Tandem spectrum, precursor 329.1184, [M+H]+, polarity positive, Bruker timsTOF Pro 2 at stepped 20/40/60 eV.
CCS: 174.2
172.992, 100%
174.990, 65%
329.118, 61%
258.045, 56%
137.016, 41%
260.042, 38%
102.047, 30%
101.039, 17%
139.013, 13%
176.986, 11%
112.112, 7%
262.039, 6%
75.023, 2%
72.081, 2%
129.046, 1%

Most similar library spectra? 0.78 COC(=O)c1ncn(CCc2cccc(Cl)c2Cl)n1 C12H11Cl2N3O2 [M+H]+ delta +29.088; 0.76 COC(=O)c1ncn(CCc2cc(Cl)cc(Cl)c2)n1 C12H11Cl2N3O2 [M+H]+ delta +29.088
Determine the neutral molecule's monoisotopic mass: 328.1109
Which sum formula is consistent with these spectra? C16H22Cl2N2O
Assigned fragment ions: 258.045 C12H14Cl2NO+, 172.992 C8H7Cl2+, 137.016 C8H6Cl+, 102.047 C8H6+, 101.039 C8H5+
In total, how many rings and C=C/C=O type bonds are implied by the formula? 6
SMILES: C1CCN(C(C)CNC(=O)C(C)c2c(Cl)cccc2Cl)C1
